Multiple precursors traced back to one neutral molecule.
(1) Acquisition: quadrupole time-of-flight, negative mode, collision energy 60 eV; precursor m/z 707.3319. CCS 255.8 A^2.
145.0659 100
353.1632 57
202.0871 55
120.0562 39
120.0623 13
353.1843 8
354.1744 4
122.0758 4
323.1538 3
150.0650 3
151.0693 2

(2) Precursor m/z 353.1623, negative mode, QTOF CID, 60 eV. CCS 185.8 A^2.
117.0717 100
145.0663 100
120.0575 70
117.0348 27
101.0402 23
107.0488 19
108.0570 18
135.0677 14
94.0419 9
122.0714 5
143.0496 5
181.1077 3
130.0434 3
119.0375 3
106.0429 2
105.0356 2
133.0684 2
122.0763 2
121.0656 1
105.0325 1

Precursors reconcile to 354.1696 from 707.3319 as [2M-H]-, 354.1696 from 353.1623 as [M-H]-.
{"formula": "C19H22N4O3", "fragments": "from the [2M-H]- precursor, 353.1632 C19H21N4O3-; 202.0871 C12H12NO2-; 145.0659 C10H9O-; 120.0562 C6H6N3-", "smiles": "C1(c2ncn[nH]2)CCOC1CN(C)C(=O)c1oc2ccccc2c1CC"}
